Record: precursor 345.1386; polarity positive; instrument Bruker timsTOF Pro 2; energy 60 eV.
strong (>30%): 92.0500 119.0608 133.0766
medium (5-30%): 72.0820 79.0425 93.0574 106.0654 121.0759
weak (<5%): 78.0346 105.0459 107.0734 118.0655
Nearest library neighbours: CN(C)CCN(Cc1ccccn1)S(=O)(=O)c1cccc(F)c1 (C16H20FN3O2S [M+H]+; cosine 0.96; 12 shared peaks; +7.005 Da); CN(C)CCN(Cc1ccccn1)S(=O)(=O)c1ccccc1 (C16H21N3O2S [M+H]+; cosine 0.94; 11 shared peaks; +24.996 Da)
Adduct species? [M+H]+
Monoisotopic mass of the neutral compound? 344.1307
Which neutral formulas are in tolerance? C17H20N4O2S (+1.8 ppm), C15H27Cl2FO3 (-2.3 ppm), C14H18F6N2O (-2.9 ppm), C9H24N6O4S2 (+3.7 ppm); 72 CHNOPSFCl formulas within 10 ppm
Predicted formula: C17H20N4O2S
Interpreted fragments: 133.0766 C8H9N2+, 119.0608 C7H7N2+, 92.0500 C6H6N+
Which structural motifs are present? tertiary amine, nitrile, sulfonamide, benzene ring, pyridine
What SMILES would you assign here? CN(C)CCN(Cc1ccccn1)S(=O)(=O)c1ccc(C#N)cc1
What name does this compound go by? 4-cyano-N-[2-(dimethylamino)ethyl]-N-[(pyridin-2-yl)methyl]benzene-1-sulfonamide
